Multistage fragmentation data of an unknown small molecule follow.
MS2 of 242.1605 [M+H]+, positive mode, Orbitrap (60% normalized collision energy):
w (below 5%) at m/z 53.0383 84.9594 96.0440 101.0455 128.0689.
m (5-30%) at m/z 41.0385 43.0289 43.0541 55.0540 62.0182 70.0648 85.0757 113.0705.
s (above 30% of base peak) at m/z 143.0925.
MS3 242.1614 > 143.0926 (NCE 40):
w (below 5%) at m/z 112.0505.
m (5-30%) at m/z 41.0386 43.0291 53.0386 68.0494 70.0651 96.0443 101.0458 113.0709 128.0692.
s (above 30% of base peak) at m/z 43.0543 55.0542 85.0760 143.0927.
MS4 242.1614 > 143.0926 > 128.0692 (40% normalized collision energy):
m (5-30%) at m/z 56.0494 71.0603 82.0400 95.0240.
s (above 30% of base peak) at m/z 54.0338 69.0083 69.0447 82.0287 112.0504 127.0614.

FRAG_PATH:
C10H20N5O2+ -(C5H9NO)-> C5H11N4O+ -(CH3)-> C4H8N4O+
formula	C10H19N5O2
smiles	CC(C)c1nn(C(=O)NC(C)(C)C)c(=O)n1N
name	Amicarbazone
